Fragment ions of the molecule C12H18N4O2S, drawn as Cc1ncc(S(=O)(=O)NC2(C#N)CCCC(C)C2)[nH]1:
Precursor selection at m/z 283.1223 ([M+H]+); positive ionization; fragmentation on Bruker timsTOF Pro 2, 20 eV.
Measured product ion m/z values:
283.123,17 C12H19N4O2S+;
256.112,100 C11H18N3O2S+;
162.034,7;
147.023,3;
145.007,8 C4H5N2O2S+;
131.028,15 C4H7N2OS+;
129.012,3 C4H5N2OS+;
128.108,4;
112.113,9 C7H14N+;
111.105,5 C7H13N+;
110.097,9 C7H12N+
CCS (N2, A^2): 167.2
